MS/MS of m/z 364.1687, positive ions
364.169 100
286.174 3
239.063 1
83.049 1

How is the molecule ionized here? [M+H]+
Possible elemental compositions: C18H25N3O3S (-0.7 ppm), C10H27ClFN7O2S (-1.4 ppm), C13H26ClN7OS (+1.7 ppm), C18H28ClF2NS (+4.2 ppm); 33 CHNOPSFCl formulas within 5 ppm
Write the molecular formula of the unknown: C18H25N3O3S
Parent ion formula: C18H26N3O3S+
Can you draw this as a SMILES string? CN1CCCC2(CCN(S(=O)(=O)c3ccc4c(c3)CCC(=O)N4)C2)C1
MS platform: Orbitrap ID-X
Energy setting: 20% (normalized)
